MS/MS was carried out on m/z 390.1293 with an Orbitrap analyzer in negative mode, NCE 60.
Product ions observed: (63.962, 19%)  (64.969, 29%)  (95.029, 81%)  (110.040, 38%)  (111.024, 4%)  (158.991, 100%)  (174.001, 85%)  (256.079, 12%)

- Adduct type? [M-H]-
- Molecular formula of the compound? C19H22FN3O3S
- SMILES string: O=C(CC1CCCCN1S(=O)(=O)c1ccc(F)cc1)NCc1cccnc1
